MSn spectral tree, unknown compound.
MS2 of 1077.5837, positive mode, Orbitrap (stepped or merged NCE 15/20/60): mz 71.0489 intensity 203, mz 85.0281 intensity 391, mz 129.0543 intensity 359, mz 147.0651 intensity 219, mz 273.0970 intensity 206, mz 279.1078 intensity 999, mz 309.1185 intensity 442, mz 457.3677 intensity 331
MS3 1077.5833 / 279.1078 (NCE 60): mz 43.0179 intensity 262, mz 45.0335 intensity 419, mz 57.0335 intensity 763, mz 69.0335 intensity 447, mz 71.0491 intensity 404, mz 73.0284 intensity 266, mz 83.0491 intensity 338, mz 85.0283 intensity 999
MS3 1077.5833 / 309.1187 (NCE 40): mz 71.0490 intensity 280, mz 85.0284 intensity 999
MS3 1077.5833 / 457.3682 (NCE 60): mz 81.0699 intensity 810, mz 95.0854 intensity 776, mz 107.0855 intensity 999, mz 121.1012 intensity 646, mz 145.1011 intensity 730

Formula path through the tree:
C53H89O22+, minus C42H70O14 gives C11H19O8+
C53H89O22+, minus C41H68O13 gives C12H21O9+
C53H89O22+, minus C23H40O19 gives C30H49O3+
1. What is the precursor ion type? [M+H]+
2. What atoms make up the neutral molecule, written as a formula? C53H88O22
3. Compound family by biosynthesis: Terpenoids; Triterpenoids
4. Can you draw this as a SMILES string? CC1OC(OC2C(OC3COC(OC4CCC5(C)C(CCC6(C)C5CCC57OCC8(CCC(C)(CO)CC85)C(O)CC67C)C4(C)C)C(OC4OC(CO)C(O)C(O)C4O)C3O)OC(CO)C(O)C2O)C(O)C(O)C1O
5. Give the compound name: ardisicrenoside A
6. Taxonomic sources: Ardisia japonica, Ardisia crenata, Ardisia mamillata
